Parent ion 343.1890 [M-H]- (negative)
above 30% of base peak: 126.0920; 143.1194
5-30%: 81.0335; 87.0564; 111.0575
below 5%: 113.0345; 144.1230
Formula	C17H24N6O2
Fragments	143.1194 C7H15N2O-; 126.0920 C7H12NO-; 113.0345 C4H5N2O2-; 87.0564 C3H7N2O-; 81.0335 C5H5O-
Smiles	CC(NC(=O)Nc1cnn(Cc2ccccn2)c1)C(=O)NC(C)(C)C
Instrument	Bruker timsTOF Pro 2
Collision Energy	60 eV
Ccs	189.9
